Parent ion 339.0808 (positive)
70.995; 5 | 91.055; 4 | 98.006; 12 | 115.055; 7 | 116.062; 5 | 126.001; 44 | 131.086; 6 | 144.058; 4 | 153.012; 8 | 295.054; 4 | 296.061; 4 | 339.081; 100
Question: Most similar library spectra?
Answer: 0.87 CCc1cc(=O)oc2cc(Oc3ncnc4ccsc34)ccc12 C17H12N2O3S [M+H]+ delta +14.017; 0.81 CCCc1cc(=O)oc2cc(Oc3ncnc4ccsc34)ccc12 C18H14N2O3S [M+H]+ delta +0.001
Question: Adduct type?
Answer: [M+H]+
Question: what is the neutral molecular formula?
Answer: C18H14N2O3S
Question: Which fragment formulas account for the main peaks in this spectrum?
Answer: 296.061 C16H12N2O2S+; 153.012 C6H5N2OS+; 131.086 C10H11+
Question: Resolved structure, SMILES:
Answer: CC(C)c1cc(=O)oc2cc(Oc3ncnc4ccsc34)ccc12
Question: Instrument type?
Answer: Bruker timsTOF Pro 2
Question: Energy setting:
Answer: stepped 20/40/60 eV
Question: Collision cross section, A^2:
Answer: 187.7
